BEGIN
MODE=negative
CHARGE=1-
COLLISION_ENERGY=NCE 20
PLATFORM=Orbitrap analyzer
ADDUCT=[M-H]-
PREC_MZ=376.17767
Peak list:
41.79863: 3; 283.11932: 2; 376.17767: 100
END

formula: C21H23N5O2
smiles: O=C(c1ccc2nc[nH]c2c1)N1CCC(Cn2nc3c(cc2=O)CCC3)CC1
